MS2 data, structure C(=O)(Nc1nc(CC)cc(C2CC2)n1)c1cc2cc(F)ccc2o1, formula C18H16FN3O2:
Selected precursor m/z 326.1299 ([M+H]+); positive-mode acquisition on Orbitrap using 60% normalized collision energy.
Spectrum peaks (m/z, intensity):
	[92.0491,7]
	[107.0288,17]
	[110.0596,3]
	[119.0599,10]
	[120.0804,6]
	[130.0647,4]
	[131.0599,7]
	[132.0678,42]
	[146.0835,3]
	[147.0913,18]
	[163.0186,100]
	[165.1020,21]
	[190.0972,14]
	[246.1021,4]
	[279.0805,48]
	[294.1041,42]
